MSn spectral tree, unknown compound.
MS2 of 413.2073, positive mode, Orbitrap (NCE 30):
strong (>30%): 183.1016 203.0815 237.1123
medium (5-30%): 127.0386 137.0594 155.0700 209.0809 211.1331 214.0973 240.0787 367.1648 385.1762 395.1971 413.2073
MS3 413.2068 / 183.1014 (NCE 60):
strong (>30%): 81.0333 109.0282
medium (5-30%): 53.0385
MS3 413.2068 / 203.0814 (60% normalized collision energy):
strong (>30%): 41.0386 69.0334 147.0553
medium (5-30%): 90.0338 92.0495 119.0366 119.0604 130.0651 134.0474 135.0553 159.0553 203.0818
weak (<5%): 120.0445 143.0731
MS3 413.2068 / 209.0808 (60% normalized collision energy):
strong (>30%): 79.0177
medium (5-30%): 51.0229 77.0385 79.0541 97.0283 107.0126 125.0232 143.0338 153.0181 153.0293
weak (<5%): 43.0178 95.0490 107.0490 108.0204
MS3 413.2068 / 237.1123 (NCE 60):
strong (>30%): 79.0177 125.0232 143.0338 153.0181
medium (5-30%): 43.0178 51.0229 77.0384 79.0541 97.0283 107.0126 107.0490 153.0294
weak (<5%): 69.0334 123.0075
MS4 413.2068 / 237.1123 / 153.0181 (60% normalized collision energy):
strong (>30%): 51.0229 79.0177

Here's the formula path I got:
C23H29N2O5+, minus C13H14N2O2 gives C10H15O3+
C23H29N2O5+, minus C12H18O3 gives C11H11N2O2+
C23H29N2O5+, minus C12H16N2O gives C11H13O4+
C23H29N2O5+, minus C10H12N2O gives C13H17O4+
Ion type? [M+H]+. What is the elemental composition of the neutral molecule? C23H28N2O5. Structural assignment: c1(N2CCCC2=O)cccc(NC(=O)c2cc(OCC)c(OCC)c(OCC)c2)c1.
